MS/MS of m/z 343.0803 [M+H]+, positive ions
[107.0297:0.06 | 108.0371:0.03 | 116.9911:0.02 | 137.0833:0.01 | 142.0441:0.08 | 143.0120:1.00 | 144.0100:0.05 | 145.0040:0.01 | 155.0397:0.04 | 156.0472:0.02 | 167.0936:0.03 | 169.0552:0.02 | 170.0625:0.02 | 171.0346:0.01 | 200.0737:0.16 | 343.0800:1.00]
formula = C14H16ClFN4OS
fragments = 108.0371 C7H5F+, 107.0297 C7H4F+
groups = thioether, benzene ring, morpholine, aryl fluoride, aryl chloride
smiles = Cn1c(SCc2c(F)cccc2Cl)nnc1N1CCOCC1
name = 4-(5-{[(2-chloro-6-fluorophenyl)methyl]sulfanyl}-4-methyl-4H-1,2,4-triazol-3-yl)morpholine
instrument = Bruker timsTOF Pro 2
collision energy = stepped 20/40/60 eV
ccs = 172.5
